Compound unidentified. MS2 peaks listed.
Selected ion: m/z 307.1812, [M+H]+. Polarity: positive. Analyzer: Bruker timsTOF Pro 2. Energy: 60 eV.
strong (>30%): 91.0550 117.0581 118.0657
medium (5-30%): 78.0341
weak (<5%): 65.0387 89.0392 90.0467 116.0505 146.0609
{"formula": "C20H22N2O", "smiles": "O=C(N1CCC(Cc2ccccc2)C1)C1(c2ccccn2)CC1"}
